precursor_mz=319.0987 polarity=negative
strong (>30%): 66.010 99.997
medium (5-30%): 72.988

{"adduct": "[M-H]-", "candidate_formulas": "C13H16N6O2S (+1.3 ppm), C7H22Cl2N8S (-1.7 ppm), C12H21ClN4O2S (-4.4 ppm), C10H14F2N6O4 (+4.7 ppm), C8H16F4N6OS (+5.4 ppm); 66 CHNOPSFCl formulas within 10 ppm", "formula": "C13H16N6O2S", "precursor_ion": "C13H15N6O2S-", "smiles": "O=C(NCc1cccnc1N1CCOCC1)Nc1nncs1", "instrument": "Bruker timsTOF Pro 2", "collision_energy": "60 eV", "ccs": "177.3"}
